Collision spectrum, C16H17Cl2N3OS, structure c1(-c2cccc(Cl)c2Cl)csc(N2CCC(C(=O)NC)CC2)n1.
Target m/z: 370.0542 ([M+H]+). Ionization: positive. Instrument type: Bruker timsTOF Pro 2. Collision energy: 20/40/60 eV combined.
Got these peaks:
167.980 20, 222.001 3, 229.959 5 C9H6Cl2NS+, 244.967 3, 256.970 75 C10H7Cl2N2S+, 282.986 15 C12H9Cl2N2S+, 311.017 33 C14H13Cl2N2S+, 339.012 21 C15H13Cl2N2OS+, 370.055 100 C16H18Cl2N3OS+
